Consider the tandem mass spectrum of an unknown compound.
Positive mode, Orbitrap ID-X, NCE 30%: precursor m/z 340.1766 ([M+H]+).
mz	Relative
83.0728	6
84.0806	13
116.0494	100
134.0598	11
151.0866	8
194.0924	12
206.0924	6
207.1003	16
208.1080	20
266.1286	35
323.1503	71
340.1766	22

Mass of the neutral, [M+H]+ basis: 340.1766 - 1.0073 = 339.1693 Da
For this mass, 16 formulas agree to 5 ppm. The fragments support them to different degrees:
C18H21N5O2 -0.6 ppm, 100%
C18H29NOS2 +0.8 ppm, 67%
C15H22FN5O3 -4.0 ppm, 64%
No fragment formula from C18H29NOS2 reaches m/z 266.1286, yet C18H21N5O2 explains it as C16H16N3O+.
The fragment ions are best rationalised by C18H21N5O2 (delta -0.6 ppm, RDBE 11).
Key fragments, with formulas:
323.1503 C18H19N4O2+, loss of ammonia (H3N)
266.1286 C16H16N3O+, loss of C2H6N2O
208.1080 C10H14N3O2+, loss of C8H8N2
207.1003 C10H13N3O2+, loss of C8H9N2
206.0924 C10H12N3O2+, loss of C8H10N2
194.0924 C9H12N3O2+, loss of C9H10N2
116.0494 C8H6N+, loss of C10H16N4O2
84.0806 C5H10N+, loss of C13H12N4O2; tetrahydropyridinium (piperidine type)
83.0728 C5H9N+, loss of C13H13N4O2
Explained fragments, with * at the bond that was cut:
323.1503 *C1CCCN(c2cc(=O)n(C)c(=O)n2Cc2ccccc2C#N)C1
208.1080 *C1CCCN(c2cc(=O)n(C)c(=O)n2*)C1
207.1003 *C1CCCN(c2cc(=O)n(C)c(=O)n2*)C1
206.0924 *C1CCCN(c2cc(=O)n(C)c(=O)n2*)C1
Predicted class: Benzonitriles
Output: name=Alogliptin; formula=C18H21N5O2; smiles=Cn1c(=O)cc(N2CCCC(N)C2)n(Cc2ccccc2C#N)c1=O
